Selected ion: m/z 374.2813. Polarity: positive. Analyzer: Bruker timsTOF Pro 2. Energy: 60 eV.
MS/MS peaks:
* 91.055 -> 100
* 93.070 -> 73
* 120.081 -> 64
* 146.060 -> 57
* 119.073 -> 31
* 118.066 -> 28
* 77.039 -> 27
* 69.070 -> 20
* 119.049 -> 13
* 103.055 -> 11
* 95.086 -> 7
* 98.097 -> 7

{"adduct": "[M+H]+", "neutral_mass": "373.2729", "precursor_ion": "C22H36N3O2+", "fragments": "120.081 C8H10N+, 93.070 C7H9+, 91.055 C7H7+", "diagnostic_ions": "91.055 = benzyl/tropylium; 77.039 = phenyl", "formula": "C22H35N3O2", "rdbe": "7", "groups": "tertiary amine, urea, benzene ring, piperidine", "smiles": "CC1CC(NC(=O)NCc2ccc(CN3CCCCC3C)cc2)CC(C)O1"}
